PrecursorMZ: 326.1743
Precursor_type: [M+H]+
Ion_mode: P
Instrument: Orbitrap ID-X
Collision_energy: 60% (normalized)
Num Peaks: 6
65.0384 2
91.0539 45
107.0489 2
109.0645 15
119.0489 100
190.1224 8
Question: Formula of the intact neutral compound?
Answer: C20H23NO3
Question: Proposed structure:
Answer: c1cccc(C(=O)NC(CC)COC(=O)c2ccccc2C)c1C
